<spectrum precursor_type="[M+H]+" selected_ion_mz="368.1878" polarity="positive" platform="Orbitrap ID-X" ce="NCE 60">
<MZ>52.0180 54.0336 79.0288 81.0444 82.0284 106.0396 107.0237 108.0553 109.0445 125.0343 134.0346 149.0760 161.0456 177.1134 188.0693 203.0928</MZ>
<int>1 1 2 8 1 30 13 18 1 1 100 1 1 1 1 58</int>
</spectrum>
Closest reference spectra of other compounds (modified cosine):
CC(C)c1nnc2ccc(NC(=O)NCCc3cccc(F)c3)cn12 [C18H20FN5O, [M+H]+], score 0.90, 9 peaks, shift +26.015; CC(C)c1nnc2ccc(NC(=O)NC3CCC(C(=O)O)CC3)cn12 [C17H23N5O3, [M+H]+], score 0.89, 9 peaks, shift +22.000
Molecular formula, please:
C20H22FN5O
Inferred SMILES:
CC(C)c1nnc2ccc(NC(=O)NC3CC(c4cccc(F)c4)C3)cn12
